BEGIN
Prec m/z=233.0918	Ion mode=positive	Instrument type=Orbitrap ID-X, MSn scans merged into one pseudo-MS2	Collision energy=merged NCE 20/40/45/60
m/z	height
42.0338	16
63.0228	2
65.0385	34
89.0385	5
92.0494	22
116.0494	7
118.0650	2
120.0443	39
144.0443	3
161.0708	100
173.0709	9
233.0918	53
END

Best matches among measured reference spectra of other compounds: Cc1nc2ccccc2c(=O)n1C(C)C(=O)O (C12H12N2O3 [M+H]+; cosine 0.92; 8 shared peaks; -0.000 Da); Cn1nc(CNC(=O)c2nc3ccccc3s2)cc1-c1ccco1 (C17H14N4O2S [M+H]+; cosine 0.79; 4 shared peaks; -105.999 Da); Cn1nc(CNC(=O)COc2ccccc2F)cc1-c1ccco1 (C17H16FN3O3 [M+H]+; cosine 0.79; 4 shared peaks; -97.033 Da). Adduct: [M+H]+. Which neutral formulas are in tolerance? C12H12N2O3 (-1.2 ppm), C9H16ClF3O (+1.5 ppm), C8H16F3O2P (+2.3 ppm), C7H13ClN6O (+2.5 ppm), C7H12F4N2O2 (+4.5 ppm); 7 CHNOPSFCl formulas within 5 ppm. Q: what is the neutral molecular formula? C12H12N2O3. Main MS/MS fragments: 173.0709 C10H9N2O+, 161.0708 C9H9N2O+, 144.0443 C9H6NO+. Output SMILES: Cc1nc2ccccc2c(=O)n1CCC(=O)O. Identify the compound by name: 3-(2-METHYL-4-OXO-4H-QUINAZOLIN-3-YL)-PROPIONIC ACID.
